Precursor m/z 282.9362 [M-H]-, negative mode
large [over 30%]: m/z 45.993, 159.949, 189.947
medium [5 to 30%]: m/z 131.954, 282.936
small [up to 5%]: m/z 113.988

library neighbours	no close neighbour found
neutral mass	283.9425
formula	C7H6Cl2N2O4S
fragments	189.947 C6H2Cl2NO2-, 159.949 C6H2Cl2O-, 45.993 NO2-
groups	nitro; sulfonamide; benzene ring; aryl chloride
smiles	CNS(=O)(=O)c1c(Cl)cc(Cl)cc1[N+](=O)[O-]
instrument	Orbitrap ID-X, MSn scans merged into one pseudo-MS2
collision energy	NCE 15/20/40/60 merged
